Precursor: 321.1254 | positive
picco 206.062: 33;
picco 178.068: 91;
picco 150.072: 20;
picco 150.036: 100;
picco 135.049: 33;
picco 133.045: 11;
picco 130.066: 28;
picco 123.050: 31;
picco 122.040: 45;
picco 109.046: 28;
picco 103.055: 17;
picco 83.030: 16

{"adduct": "[M+H]+", "neutral_mass": "320.1172", "candidate_formulas": "C10H21N6O2PS (-1.0 ppm), C16H17FN2O4 (+2.8 ppm), C8H22ClFN6O2S (-5.1 ppm), C17H18F2N2S (+7.0 ppm); 58 CHNOPSFCl formulas within 10 ppm", "formula": "C16H17FN2O4", "diagnostic_ions": "109.046 = fluorobenzyl", "smiles": "O=C(O)C1CCN(C(=O)c2cc(N3CCCC3=O)ccc2F)C1", "instrument": "Bruker timsTOF Pro 2", "collision_energy": "60 eV", "ccs": "171.1"}
